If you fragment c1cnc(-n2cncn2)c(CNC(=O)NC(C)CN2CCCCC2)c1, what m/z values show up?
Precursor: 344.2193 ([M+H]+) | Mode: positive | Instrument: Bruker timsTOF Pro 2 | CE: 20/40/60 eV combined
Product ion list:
above 30% of base peak | 126.1285, 169.1344
5-30% | 113.0718, 132.0563, 159.0674, 259.1303, 344.2198
below 5% | 84.0811, 104.0504, 105.0457, 143.1550
CCS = 184.2
